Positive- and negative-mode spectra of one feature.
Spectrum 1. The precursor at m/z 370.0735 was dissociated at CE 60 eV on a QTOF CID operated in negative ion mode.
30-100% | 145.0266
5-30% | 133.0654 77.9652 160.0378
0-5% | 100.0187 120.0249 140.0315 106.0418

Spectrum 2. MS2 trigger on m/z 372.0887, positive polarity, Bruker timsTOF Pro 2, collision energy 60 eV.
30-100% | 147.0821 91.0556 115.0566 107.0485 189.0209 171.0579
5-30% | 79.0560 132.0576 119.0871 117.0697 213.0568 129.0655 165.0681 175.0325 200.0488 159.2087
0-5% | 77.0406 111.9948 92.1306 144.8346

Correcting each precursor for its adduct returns 371.0808 from 370.0735 as [M-H]-; 371.0814 from 372.0887 as [M+H]+.
formula	C17H16F3NO3S
fragments	from the [M-H]- precursor, 145.0266 C7H4F3-, 133.0654 C9H9O-, 77.9652 NO2S-
smiles	O=S(=O)(NCC1CCOc2ccccc21)c1ccccc1C(F)(F)F
